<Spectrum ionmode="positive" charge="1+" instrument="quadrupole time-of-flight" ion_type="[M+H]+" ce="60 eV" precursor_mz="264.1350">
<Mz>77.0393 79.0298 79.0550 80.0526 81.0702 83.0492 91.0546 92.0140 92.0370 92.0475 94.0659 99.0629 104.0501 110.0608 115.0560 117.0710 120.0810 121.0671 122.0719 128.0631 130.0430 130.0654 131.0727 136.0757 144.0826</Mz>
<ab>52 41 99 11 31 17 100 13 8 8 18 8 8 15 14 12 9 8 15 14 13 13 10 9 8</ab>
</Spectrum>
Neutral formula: C13H17N3O3
Propose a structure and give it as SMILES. O=C(O)c1ccc(N2CCOC3(CCCC3)C2)nn1
Name: 6-{6-oxa-9-azaspiro[4.5]decan-9-yl}pyridazine-3-carboxylic acid
